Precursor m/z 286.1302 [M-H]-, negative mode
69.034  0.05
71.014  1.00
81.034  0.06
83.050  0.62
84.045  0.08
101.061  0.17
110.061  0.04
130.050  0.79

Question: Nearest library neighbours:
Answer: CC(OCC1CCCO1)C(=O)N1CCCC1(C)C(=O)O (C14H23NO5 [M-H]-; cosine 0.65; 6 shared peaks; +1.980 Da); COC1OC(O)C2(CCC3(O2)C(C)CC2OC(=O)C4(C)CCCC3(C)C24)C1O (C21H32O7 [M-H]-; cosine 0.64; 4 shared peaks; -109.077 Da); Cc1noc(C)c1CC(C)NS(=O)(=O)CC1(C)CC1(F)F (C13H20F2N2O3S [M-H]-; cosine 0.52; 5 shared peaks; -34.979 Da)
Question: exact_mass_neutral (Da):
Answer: 287.1369
Question: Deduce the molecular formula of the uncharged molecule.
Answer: C13H21NO6
Question: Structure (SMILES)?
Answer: O=C(O)C1COCCN1C(=O)CCOCC1CCCO1
Question: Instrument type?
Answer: Bruker timsTOF Pro 2
Question: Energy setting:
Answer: 60 eV
Question: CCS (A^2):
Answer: 166.7
